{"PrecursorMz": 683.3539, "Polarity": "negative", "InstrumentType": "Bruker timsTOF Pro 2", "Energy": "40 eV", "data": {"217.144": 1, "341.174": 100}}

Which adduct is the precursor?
[2M-H]-
Predicted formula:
C17H22N6O2
Assign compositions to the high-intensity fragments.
341.174 C17H21N6O2-
